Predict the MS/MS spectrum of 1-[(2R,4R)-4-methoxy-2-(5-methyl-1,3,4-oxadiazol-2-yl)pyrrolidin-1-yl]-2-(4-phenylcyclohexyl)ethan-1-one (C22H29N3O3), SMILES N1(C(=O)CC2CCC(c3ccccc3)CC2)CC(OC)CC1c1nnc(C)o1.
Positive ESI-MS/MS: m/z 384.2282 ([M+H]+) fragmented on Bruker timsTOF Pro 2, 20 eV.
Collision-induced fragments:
<mz>384.229 201.128 184.109 183.118 100.076 85.040</mz>
<intensity>47 4 100 6 77 2</intensity>
Collision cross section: 200.4
